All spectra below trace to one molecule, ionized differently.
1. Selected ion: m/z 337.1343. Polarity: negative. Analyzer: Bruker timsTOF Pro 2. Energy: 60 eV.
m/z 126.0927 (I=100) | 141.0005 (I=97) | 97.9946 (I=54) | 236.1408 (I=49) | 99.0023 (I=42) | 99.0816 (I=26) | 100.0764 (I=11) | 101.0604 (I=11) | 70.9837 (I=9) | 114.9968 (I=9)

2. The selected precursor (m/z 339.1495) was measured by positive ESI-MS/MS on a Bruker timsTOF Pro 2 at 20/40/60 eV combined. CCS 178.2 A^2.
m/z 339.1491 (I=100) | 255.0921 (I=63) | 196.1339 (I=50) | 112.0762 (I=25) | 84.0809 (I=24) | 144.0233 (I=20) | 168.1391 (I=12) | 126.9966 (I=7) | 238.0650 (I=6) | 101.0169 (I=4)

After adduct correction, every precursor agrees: 338.1416 from 337.1343 as [M-H]-; 338.1422 from 339.1495 as [M+H]+.
- What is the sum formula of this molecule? C15H22N4O3S
- Assign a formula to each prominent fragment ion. from the [M-H]- precursor, 126.0927 C7H12NO-, 100.0764 C5H10NO-, 99.0816 C6H11O-, 99.0023 C3H3N2S-, 97.9946 C3H2N2S-
- SMILES: CC(C)(C)C(=O)N1CCCC(C(=O)Nc2ncc(C(N)=O)s2)C1
